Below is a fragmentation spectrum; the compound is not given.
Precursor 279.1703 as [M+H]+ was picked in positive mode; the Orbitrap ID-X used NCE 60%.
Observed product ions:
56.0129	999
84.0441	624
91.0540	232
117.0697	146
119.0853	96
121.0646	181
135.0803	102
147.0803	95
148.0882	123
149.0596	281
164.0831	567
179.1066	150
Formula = C15H22N2O3
Smiles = COc1cc(C)c(C(C)NC(=O)N2CCC2)cc1OC
